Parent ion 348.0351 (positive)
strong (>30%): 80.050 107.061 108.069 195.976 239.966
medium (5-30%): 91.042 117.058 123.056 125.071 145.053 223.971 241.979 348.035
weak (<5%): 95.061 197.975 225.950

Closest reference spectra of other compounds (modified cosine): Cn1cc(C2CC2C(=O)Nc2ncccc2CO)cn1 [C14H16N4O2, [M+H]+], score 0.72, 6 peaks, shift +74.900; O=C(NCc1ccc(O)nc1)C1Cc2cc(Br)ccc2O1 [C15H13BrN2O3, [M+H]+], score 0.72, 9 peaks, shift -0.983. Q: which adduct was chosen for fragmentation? [M+H]+. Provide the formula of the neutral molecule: C15H14BrN3O2. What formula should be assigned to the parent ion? C15H15BrN3O2+. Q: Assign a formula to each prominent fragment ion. 108.069 C6H8N2+; 107.061 C6H7N2+; 80.050 C5H6N+. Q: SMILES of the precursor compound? O=C(Nc1cc(CO)ccn1)c1cc(Br)cnc1C1CC1. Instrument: Bruker timsTOF Pro 2. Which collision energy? 40 eV. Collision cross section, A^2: 184.4.
